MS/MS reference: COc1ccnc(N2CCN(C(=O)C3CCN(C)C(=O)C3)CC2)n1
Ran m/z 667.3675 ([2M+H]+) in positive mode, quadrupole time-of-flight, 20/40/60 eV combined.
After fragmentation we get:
strong (>30%): 334.1880
medium (5-30%): 140.0715
weak (<5%): 112.0772
